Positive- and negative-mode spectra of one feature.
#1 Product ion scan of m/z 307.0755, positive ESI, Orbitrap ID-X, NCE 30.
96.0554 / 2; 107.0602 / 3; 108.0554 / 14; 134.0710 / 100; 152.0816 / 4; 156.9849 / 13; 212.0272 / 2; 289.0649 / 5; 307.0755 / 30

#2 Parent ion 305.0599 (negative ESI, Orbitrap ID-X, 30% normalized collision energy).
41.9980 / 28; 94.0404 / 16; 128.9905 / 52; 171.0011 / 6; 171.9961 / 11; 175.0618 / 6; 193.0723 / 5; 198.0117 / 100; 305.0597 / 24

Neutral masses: 306.0682 from 307.0755 as [M+H]+; 306.0672 from 305.0599 as [M-H]-.
FORMULA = C14H12ClFN4O
FRAGMENTS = from the [M+H]+ precursor, 289.0649 C14H11ClFN4+, 156.9849 C7H3ClFO+, 134.0710 C7H8N3+, 108.0554 C5H6N3+, 107.0602 C6H7N2+
SMILES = O=C(NC1CN(c2cnccn2)C1)c1cc(F)cc(Cl)c1
